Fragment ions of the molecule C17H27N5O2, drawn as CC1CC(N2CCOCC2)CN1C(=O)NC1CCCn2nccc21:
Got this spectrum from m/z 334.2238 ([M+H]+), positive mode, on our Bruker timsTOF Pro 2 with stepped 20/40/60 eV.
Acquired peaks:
S (above 30% of base peak):
121.0768 155.0822 214.1558
M (5-30%):
94.0657 129.1030 164.0827 197.1295 334.2243
W (below 5%):
81.0458 84.0818 100.0763 112.0765 171.1500 172.1088
